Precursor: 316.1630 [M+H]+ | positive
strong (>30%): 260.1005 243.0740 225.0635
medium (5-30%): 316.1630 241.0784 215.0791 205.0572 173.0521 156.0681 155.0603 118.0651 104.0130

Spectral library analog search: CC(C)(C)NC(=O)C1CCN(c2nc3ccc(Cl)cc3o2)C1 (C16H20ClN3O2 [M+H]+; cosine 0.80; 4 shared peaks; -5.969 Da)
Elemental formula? C15H20F3N3O
Fragment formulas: 260.1005 C11H13F3N3O+, 243.0740 C11H10F3N2O+, 225.0635 C11H8F3N2+, 215.0791 C10H10F3N2+, 205.0572 C11H7F2N2+, 156.0681 C10H8N2+, 155.0603 C10H7N2+, 118.0651 C8H8N+
Please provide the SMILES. CC(C)(C)NC(=O)C1CCN(c2cccc(C(F)(F)F)n2)C1
So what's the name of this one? N-tert-butyl-1-[6-(trifluoromethyl)pyridin-2-yl]pyrrolidine-3-carboxamide
MS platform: Orbitrap ID-X, MSn scans merged into one pseudo-MS2
CE: stepped or merged NCE 20/30/40/45/60
